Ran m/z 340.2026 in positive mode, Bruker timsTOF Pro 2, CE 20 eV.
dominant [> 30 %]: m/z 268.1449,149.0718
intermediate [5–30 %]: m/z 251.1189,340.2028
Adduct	[M+H]+
Formula	C20H25N3O2
Smiles	CC1(C)COC(c2ccccc2)CN1C(=O)c1[nH]nc2c1CCCC2
